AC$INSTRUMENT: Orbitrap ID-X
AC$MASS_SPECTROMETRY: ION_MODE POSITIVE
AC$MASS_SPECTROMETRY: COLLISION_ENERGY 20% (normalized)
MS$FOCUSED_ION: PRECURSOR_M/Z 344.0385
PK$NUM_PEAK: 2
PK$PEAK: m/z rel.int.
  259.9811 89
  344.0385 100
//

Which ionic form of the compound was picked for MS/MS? [M+H]+. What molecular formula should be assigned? C14H15Cl2N3OS. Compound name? N-[5-(2,4-dichlorobenzyl)-1,3,4-thiadiazol-2-yl]pentanamide. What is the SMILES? CCCCC(=O)Nc1nnc(Cc2ccc(Cl)cc2Cl)s1.
